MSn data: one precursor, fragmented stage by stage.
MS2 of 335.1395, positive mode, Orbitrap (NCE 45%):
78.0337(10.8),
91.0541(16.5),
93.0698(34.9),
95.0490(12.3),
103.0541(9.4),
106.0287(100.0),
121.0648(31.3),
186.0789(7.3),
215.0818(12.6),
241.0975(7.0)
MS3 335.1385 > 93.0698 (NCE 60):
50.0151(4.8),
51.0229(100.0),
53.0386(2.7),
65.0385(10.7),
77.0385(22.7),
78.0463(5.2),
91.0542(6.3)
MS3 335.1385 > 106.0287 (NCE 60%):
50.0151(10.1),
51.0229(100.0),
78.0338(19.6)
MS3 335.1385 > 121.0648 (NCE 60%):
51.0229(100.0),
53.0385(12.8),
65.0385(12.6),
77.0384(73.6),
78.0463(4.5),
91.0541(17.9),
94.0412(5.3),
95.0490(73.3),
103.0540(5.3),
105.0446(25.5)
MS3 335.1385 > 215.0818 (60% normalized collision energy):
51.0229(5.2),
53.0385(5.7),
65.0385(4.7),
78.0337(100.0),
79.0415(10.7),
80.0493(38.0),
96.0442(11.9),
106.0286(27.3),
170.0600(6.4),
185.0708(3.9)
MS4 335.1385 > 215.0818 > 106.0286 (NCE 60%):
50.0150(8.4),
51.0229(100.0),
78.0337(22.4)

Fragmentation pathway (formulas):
C20H19N2O3+ -(C13H10N2O3)-> C7H9+
C20H19N2O3+ -(C14H15NO2)-> C6H4NO+
C20H19N2O3+ -(C12H10N2O2)-> C8H9O+
C20H19N2O3+ -(C8H8O)-> C12H11N2O2+ -(C6H7NO)-> C6H4NO+
Ionization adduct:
[M+H]+
Molecular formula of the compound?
C20H18N2O3
What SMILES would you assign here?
O=C(Nc1cccc(OCCOc2ccccc2)c1)c1cccnc1
